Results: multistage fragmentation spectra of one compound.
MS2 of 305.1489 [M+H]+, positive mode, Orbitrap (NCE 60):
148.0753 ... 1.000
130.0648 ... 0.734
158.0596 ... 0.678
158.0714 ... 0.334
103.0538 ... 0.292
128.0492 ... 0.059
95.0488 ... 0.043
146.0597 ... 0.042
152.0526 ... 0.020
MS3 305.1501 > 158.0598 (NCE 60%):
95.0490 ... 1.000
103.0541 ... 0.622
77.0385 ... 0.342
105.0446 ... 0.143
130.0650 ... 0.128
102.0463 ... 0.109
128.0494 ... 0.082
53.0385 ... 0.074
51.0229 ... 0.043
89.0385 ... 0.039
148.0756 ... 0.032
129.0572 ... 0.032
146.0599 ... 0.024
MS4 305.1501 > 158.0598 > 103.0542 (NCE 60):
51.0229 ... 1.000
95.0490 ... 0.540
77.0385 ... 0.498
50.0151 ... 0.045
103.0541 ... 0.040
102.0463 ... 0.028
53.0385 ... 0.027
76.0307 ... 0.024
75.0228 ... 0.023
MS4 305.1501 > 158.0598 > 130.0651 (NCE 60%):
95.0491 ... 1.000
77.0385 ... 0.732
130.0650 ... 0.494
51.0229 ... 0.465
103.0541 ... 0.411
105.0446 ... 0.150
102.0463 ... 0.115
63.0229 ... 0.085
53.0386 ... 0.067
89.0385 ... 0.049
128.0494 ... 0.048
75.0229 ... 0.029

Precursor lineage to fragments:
C16H21N2O4+ -(C6H13NO3)-> C10H8NO+ -(C2HNO)-> C8H7+
C16H21N2O4+ -(C6H13NO3)-> C10H8NO+ -(CO)-> C9H8N+
MolecularFormula: C16H20N2O4. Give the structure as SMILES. CC(COC)(CC(=O)O)NC(=O)c1cccc2c1ccn2C.
